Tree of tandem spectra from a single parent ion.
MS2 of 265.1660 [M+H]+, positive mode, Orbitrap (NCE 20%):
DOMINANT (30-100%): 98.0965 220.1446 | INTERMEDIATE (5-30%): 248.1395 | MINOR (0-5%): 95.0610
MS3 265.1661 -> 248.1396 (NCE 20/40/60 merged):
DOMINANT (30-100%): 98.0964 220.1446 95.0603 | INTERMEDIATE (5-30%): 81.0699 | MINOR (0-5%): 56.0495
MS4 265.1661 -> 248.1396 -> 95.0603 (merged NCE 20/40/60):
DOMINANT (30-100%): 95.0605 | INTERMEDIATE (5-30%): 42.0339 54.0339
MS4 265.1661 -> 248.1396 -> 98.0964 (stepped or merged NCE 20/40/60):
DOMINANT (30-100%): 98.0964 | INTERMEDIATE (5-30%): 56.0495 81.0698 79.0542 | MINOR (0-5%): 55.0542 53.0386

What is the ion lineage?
C13H21N4O2+ -(H3N)-> C13H18N3O2+ -(C8H11NO2)-> C5H7N2+
C13H21N4O2+ -(H3N)-> C13H18N3O2+ -(C7H6N2O2)-> C6H12N+
1. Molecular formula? C13H20N4O2
2. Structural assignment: Cn1cc(CC(=O)NC2(C(N)=O)CCCCC2)cn1
